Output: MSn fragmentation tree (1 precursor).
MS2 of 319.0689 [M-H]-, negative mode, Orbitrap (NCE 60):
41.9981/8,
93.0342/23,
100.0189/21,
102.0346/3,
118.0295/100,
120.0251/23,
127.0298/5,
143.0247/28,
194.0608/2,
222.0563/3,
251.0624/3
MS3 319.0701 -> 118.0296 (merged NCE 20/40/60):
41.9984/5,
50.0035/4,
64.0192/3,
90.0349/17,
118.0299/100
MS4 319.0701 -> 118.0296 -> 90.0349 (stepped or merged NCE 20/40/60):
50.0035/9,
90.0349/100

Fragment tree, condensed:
C16H10F3N2O2- -(C9H6F3NO)-> C7H4NO- -(CO)-> C6H4N-
What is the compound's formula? C16H11F3N2O2
Structure, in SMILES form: N#Cc1ccc(CNC(=O)c2ccccc2OC(F)F)c(F)c1
